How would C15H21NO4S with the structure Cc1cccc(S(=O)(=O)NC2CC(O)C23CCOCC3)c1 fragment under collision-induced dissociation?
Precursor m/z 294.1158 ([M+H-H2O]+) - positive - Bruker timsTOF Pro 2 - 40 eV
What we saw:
Product m/z	Rel. Int.	label
91.0541	100	C7H7+
93.0704	15	C7H9+
108.0819	13	C7H10N+
105.0692	10	C8H9+
77.0383	10	C6H5+
95.0136	10
94.0649	5	C6H8N+
81.0701	4	C6H9+
79.0543	4	C6H7+
65.0392	4	C5H5+
80.0503	3	C5H6N+
95.0165	3
Ion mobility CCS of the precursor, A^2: 161.6
